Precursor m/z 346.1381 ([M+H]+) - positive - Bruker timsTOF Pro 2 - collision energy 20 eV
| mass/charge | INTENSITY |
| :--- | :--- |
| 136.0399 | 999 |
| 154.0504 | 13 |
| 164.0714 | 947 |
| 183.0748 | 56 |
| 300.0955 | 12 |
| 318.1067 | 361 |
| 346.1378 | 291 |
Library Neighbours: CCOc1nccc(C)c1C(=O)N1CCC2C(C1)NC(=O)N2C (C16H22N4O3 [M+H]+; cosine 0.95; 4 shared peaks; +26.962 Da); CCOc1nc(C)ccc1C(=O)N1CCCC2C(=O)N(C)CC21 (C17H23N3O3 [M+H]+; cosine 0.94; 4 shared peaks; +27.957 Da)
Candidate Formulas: C15H18F3N3O3 (+2.3 ppm), C15H21F2N3O2S (-4.1 ppm), C17H19N3O5 (-4.8 ppm); 66 CHNOPSFCl formulas within 10 ppm
Formula: C15H18F3N3O3
Fragments: 318.1067 C13H15F3N3O3+, 183.0748 C6H10F3N2O+, 136.0399 C7H6NO2+
Neutral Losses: C2H4 (ethylene) to 318.1067
Smiles: CCOc1nc(C)ccc1C(=O)N1CC(C(N)=O)C(C(F)(F)F)C1
